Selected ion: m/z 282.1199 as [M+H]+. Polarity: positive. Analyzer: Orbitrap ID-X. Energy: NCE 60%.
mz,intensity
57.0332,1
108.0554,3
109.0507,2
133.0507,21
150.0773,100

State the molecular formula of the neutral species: C11H15N5O4. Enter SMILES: C(O)C1OC(n2cnc3c(N)nc(C)nc32)C(O)C1O. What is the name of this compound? 2-Methyladenosine.
